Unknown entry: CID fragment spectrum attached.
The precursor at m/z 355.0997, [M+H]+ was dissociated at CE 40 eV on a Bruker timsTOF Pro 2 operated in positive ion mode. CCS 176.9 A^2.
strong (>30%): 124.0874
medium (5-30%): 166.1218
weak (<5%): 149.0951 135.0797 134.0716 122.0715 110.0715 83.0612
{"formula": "C15H19ClN4O2S", "smiles": "Cc1cccc(Cl)c1S(=O)(=O)N1CCN(c2cnn(C)c2)CC1", "name": "1-(2-chloro-6-methylbenzenesulfonyl)-4-(1-methyl-1H-pyrazol-4-yl)piperazine"}
